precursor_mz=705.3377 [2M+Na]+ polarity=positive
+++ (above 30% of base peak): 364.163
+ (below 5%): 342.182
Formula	C19H23N3O3
Precursor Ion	C38H46N6NaO6+
Fragments	364.163 C19H23N3NaO3+
Instrument	Bruker timsTOF Pro 2
Collision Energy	40 eV
Ccs	259.0
